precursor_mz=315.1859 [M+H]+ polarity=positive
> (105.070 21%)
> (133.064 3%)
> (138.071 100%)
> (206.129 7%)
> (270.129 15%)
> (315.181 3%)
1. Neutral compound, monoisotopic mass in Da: 314.1794
2. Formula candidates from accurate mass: C22H22N2 (+1.0 ppm), C14H23F5N2 (+1.5 ppm), C19H23FN2O (-2.6 ppm), C21H27Cl (-4.8 ppm); 12 CHNOPSFCl formulas within 5 ppm
3. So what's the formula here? C19H23FN2O
4. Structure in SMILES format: CN(C)C(CNC(=O)CCc1ccccc1)c1ccc(F)cc1
5. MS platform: Orbitrap ID-X
6. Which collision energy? 30% (normalized)
